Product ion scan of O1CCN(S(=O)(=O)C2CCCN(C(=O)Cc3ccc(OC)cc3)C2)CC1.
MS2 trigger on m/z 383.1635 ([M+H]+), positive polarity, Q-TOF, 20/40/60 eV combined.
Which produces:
{77.0387, 0.02} C6H5+; {84.0812, 0.67} C5H10N+; {91.0542, 0.03} C7H7+; {121.0652, 0.63} C8H9O+; {232.1338, 0.43} C14H18NO2+; {235.1124, 0.23}; {296.0956, 0.15} C14H18NO4S+; {383.1647, 1.00} C18H27N2O5S+
